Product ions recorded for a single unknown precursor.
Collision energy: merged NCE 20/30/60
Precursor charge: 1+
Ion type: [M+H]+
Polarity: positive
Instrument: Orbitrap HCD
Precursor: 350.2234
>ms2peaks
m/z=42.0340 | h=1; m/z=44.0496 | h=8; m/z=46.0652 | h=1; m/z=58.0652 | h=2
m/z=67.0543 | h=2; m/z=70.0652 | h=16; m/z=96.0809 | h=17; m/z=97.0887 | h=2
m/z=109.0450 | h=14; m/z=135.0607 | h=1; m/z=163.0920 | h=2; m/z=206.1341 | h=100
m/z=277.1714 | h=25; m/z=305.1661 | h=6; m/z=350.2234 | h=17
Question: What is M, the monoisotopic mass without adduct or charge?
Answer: 349.2166
Question: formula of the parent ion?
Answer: C19H29FN3O2+
Question: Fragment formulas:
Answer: 305.1661 C17H22FN2O2+, 277.1714 C16H22FN2O+, 206.1341 C13H17FN+, 109.0450 C7H6F+, 96.0809 C6H10N+, 70.0652 C4H8N+, 44.0496 C2H6N+
Question: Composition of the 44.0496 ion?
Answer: C2H6N+
Question: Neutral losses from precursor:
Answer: C2H7N (dimethylamine or ethylamine) to 305.1661
Question: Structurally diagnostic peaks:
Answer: 109.0450 = fluorobenzyl
Question: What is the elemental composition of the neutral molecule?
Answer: C19H28FN3O2
Question: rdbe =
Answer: 7
Question: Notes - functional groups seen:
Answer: amide; tertiary amine; benzene ring; piperidine; aryl fluoride
Question: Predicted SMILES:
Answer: CC(NC(=O)CN1CCC(Cc2cccc(F)c2)CC1)C(=O)N(C)C
